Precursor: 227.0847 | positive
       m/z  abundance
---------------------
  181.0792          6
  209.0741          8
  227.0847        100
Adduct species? [M+H]+. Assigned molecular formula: C10H14N2O2S. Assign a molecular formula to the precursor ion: C10H15N2O2S+. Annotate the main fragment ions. 209.0741 C10H13N2OS+, 181.0792 C9H13N2S+. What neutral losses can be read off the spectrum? H2O (water) to 209.0741; CH2O2 (formic acid (or H2O + CO)) to 181.0792. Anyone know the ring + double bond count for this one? 5. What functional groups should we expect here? carboxylic acid; piperidine; thiazole. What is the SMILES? Cc1csc(N2CCC(C(=O)O)CC2)n1. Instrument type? Orbitrap ID-X. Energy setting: 20% (normalized).
